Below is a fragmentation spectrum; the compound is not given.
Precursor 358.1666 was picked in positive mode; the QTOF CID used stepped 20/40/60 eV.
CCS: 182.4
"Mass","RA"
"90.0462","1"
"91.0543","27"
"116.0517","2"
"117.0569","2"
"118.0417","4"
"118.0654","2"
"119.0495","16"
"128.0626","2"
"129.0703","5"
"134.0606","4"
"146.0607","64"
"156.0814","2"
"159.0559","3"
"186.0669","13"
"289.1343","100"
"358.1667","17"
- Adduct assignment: [M+H]+
- Monoisotopic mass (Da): 357.1590
- Fragmentation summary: 289.1343 C19H17N2O+, 186.0669 C10H8N3O+, 146.0607 C9H8NO+, 119.0495 C8H7O+, 91.0543 C7H7+
- Loss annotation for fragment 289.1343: C2H3N3
- Formula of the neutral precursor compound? C21H19N5O
- What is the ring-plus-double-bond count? 15
- Can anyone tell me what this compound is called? (3S,4R)-4-phenyl-1-{2-[(1H-1,2,4-triazol-1-yl)methyl]benzoyl}pyrrolidine-3-carbonitrile
- Predicted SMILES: N#CC1CN(C(=O)c2ccccc2Cn2cncn2)CC1c1ccccc1
